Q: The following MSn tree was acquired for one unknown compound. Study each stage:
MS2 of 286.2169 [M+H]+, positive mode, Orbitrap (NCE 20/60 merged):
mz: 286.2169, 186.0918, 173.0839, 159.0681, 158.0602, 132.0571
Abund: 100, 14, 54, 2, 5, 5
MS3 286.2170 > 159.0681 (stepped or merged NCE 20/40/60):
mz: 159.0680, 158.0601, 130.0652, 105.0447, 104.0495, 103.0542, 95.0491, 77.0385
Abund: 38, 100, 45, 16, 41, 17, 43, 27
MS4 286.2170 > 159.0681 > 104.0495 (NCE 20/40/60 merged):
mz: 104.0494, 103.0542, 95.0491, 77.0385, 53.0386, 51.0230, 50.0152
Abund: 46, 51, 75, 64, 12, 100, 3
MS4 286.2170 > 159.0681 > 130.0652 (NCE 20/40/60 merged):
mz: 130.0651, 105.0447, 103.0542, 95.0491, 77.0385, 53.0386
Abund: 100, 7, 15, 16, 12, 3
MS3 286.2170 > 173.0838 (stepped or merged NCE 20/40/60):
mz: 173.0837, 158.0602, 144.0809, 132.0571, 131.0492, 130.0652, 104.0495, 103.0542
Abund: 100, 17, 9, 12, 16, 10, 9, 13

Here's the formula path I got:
C19H28NO+ -(C9H19)-> C10H9NO+ -(CHO)-> C9H8N+
C19H28NO+ -(C8H17)-> C11H11NO+
FORMULA	C19H27NO
SMILES	CCCCCCCCCc1cc(=O)c2ccccc2n1C
NAME	1-Methyl-2-nonylquinolin-4(1H)-one
